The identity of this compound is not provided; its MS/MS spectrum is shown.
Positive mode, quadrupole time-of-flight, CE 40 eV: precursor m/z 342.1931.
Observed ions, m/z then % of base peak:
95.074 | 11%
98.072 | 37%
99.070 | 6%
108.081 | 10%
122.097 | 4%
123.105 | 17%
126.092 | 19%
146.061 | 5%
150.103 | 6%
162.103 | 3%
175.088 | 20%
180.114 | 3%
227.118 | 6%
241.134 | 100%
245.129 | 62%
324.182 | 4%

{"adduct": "[M+H]+", "formula": "C18H23N5O2", "smiles": "Cn1cnnc1CC1(O)CCCN(CCOc2ccc(C#N)cc2)C1"}
